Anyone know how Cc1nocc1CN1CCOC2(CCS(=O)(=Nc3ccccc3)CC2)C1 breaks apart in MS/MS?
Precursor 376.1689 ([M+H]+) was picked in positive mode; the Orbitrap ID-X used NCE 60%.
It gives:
[52.0180, 4.9] [53.0258, 3.9]
[65.0383, 45.4] [68.0492, 71.8]
[79.0540, 4.7] [91.0540, 3.8]
[92.0492, 100.0] [96.0442, 33.1]
[108.0442, 7.0] [112.0755, 3.3]
[113.0418, 5.8] [172.0793, 10.2]
